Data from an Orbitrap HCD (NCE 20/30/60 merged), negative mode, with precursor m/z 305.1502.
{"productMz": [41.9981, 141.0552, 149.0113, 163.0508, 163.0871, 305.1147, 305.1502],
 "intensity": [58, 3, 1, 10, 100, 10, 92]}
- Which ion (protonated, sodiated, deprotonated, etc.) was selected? [M-H]-
- Give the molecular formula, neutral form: C16H22N2O4
- Enter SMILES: CC(C)c1ccc(C(=O)NC2(CC(=O)O)CCOCC2)nc1
